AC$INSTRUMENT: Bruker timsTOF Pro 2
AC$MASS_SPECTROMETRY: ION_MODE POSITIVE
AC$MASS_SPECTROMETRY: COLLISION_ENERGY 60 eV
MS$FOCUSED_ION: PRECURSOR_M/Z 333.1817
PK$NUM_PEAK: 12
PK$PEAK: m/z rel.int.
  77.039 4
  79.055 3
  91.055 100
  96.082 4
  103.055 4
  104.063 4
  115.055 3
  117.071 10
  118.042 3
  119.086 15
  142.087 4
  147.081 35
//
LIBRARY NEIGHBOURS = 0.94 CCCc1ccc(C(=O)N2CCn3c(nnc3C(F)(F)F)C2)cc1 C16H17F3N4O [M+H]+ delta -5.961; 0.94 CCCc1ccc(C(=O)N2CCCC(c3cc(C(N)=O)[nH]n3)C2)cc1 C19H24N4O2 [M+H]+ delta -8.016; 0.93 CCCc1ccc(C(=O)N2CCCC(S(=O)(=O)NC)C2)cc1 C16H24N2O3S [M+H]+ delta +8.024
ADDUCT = [M+H]+
CANDIDATE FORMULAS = C10H26ClFN6O3 (+1.6 ppm), C18H24N2O4 (+2.5 ppm), C13H24F4N2O3 (+6.4 ppm), C23H24O2 (-9.7 ppm); 36 CHNOPSFCl formulas within 10 ppm
FORMULA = C18H24N2O4
DIAGNOSTIC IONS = 91.055 = benzyl/tropylium; 77.039 = phenyl
GROUPS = carboxylic acid, amide, lactam, benzene ring
SMILES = CCCc1ccc(C(=O)NC2CCCCN(CC(=O)O)C2=O)cc1
